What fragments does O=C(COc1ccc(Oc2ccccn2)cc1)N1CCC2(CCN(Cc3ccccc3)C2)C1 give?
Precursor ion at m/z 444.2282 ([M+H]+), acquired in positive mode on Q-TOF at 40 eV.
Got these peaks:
big peaks (>30%): 91.0550 [C7H7+] | mid-size peaks (5-30%): 444.2292 [C27H30N3O3+], 215.1551 [C14H19N2+], 290.1185, 318.1130 [C20H16NO3+], 127.1237 [C7H15N2+], 153.1032 [C8H13N2O+], 108.0814 [C7H10N+], 110.0970 [C7H12N+], 200.0712 [C12H10NO2+], 96.0818 [C6H10N+], 228.0656 [C13H10NO3+]
